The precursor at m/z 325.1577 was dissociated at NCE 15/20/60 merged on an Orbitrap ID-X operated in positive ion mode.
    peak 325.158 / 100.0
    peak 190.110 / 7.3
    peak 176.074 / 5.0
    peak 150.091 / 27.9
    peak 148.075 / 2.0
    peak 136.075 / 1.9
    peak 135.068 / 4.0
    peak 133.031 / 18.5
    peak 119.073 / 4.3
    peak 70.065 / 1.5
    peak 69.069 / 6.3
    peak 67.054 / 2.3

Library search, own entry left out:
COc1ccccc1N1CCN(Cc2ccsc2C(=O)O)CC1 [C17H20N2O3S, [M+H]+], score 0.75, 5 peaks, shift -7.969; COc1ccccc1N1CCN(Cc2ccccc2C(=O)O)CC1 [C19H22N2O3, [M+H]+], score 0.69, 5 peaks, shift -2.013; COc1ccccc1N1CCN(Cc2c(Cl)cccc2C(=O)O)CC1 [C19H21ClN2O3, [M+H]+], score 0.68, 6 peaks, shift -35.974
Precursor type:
[M+H]+
Identify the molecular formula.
C16H24N2O3S
Which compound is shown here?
3-{[4-(3-methoxyphenyl)piperazin-1-yl]methyl}-1lambda6-thiolane-1,1-dione
Which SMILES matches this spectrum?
COc1cccc(N2CCN(CC3CCS(=O)(=O)C3)CC2)c1
